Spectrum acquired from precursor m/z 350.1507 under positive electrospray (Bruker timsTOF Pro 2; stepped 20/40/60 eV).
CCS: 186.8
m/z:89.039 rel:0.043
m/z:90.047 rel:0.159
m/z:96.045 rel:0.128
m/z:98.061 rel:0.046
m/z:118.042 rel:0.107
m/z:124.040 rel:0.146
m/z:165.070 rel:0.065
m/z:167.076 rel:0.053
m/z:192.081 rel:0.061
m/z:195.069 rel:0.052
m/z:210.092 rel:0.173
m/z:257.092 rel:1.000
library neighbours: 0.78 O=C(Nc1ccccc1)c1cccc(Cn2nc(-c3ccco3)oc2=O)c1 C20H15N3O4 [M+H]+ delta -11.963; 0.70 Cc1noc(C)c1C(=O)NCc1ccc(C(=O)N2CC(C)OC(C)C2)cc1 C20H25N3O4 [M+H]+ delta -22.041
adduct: [M+H]+
neutral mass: 349.1426
formula: C20H19N3O3
fragments: 257.092 C14H13N2O3+, 210.092 C14H12NO+, 90.047 C7H6+
groups: amide; benzene ring
smiles: Cc1nc(C)c(C(=O)NCc2cccc(C(=O)Nc3ccccc3)c2)o1
